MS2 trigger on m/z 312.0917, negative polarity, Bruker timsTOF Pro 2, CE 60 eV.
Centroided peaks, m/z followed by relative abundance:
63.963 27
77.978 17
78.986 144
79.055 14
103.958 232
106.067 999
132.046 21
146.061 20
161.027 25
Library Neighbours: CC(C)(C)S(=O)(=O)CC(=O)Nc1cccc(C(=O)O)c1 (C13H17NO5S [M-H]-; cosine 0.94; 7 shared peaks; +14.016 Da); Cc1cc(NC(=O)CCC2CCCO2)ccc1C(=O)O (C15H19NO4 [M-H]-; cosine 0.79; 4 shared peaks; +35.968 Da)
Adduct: [M-H]-
Neutral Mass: 313.0984
Candidate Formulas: C14H19NO5S (+1.9 ppm), C7H16F5N5OS (-1.9 ppm), C15H21ClNO2P (-2.8 ppm), C13H20N3O2PS (-7.7 ppm); 45 CHNOPSFCl formulas within 10 ppm
Formula: C14H19NO5S
Rdbe: 6
Smiles: Cc1cc(NC(=O)CS(=O)(=O)C(C)(C)C)ccc1C(=O)O
